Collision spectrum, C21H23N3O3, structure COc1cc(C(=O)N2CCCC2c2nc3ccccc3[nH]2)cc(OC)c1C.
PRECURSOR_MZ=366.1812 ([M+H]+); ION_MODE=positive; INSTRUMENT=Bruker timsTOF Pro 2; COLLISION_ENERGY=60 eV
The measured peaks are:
65.0390   4, 77.0390   19 (C6H5+), 79.0544   11, 80.0620   7,
91.0546   100 (C7H7+), 93.0702   9 (C7H9+), 108.0574   21, 119.0606   4 (C7H7N2+),
121.0289   18, 123.0809   37 (C8H11O+), 136.0524   39, 151.0755   19 (C9H11O2+),
156.0686   29 (C10H8N2+), 169.0767   5 (C11H9N2+), 171.0921   22 (C11H11N2+), 179.0708   21 (C10H11O3+)
